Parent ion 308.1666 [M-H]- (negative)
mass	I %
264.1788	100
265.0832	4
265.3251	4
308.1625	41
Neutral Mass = 309.1740
Formula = C17H24FNO3
Rdbe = 6
Groups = carboxylic acid; tertiary amine; benzene ring; piperidine; aryl fluoride
Smiles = CC(C)COC1CCN(C(C(=O)O)c2ccc(F)cc2)CC1
Instrument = Bruker timsTOF Pro 2
Collision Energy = 20 eV
Ccs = 281.7
